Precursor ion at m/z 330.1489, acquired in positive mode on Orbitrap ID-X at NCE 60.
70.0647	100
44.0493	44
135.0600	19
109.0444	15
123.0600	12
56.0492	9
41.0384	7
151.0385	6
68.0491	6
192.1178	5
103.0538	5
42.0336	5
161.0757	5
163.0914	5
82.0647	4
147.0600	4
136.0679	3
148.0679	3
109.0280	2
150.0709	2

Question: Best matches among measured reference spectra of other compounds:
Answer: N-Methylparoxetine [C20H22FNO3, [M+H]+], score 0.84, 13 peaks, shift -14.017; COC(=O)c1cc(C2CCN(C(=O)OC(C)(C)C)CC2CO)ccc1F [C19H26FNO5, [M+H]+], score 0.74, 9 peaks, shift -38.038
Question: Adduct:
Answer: [M+H]+
Question: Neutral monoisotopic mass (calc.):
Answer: 329.1427
Question: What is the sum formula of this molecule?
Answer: C19H20FNO3
Question: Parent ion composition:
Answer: C19H21FNO3+
Question: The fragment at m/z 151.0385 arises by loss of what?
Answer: C11H14FN
Question: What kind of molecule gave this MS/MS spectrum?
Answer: Organoheterocyclic compounds > Piperidines > Phenylpiperidines
Question: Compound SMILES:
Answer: Fc1ccc(C2CCNCC2COc2ccc3c(c2)OCO3)cc1
Question: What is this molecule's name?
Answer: paroxetine
